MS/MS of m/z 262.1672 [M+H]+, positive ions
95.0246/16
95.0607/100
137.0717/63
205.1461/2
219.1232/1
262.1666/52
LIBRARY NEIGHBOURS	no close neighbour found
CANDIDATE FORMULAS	C11H24N3O2P (-2.6 ppm), C13H19N5O (+3.7 ppm), C8H19F4N5 (+8.7 ppm), C12H23NO5 (+8.8 ppm); 8 CHNOPSFCl formulas within 10 ppm
FORMULA	C13H19N5O
FRAGMENTS	137.0717 C7H9N2O+, 95.0607 C5H7N2+, 95.0246 C4H3N2O+
SMILES	CC(C)n1cc(C(=O)N(C)Cc2nccn2C)cn1
INSTRUMENT	Bruker timsTOF Pro 2
COLLISION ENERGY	20 eV
CCS	164.9
